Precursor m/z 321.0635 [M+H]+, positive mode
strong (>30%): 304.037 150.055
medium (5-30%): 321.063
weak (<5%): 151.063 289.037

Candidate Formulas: C15H13ClN2O4 (-0.5 ppm), C8H13ClN8O2S (-2.6 ppm), C16H8F4N2O (-3.3 ppm); 41 CHNOPSFCl formulas within 5 ppm
Formula: C15H13ClN2O4
Fragments: 304.037 C15H11ClNO4+, 150.055 C8H8NO2+
Neutral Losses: H3N (ammonia) to 304.037
Groups: ester; amide; methoxy; benzene ring; pyridine; aryl chloride
Smiles: COC(=O)c1cccnc1COc1ccc(Cl)cc1C(N)=O
Instrument: Orbitrap ID-X
Collision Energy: NCE 20
